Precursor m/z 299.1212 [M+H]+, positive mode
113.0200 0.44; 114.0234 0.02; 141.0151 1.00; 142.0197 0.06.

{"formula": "C14H16F2N2O3", "fragments": "141.0151 C7H3F2O+, 113.0200 C6H3F2+", "name": "3-[4-(2,6-difluorobenzoyl)piperazin-1-yl]propanoic acid", "smiles": "O=C(O)CCN1CCN(C(=O)c2c(F)cccc2F)CC1", "instrument": "Bruker timsTOF Pro 2", "collision_energy": "60 eV", "ccs": "168.1"}
